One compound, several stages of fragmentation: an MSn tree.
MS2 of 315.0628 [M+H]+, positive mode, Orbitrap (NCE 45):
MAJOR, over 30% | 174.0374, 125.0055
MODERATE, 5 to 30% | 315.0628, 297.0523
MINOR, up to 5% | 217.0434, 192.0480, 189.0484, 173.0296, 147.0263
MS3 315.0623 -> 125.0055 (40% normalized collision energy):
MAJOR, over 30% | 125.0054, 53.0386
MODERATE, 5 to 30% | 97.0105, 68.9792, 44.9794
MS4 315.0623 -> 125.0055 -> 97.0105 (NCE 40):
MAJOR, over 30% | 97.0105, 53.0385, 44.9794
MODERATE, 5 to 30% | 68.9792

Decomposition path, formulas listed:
C16H15N2OS2+ -(C10H10N2S)-> C6H5OS+ -(CO)-> C5H5S+
- Formula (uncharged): C16H14N2OS2
- Proposed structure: Cc1ccc(C(=O)NCc2cncc(-c3cccs3)c2)s1
